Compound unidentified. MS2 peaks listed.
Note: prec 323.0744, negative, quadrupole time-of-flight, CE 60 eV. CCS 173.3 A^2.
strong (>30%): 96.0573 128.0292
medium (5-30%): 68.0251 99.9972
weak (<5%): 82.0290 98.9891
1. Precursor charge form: [M-H]-
2. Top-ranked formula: C14H17ClN4OS
3. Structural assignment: CCn1cnnc1SC(C)C(=O)NCc1ccc(Cl)cc1
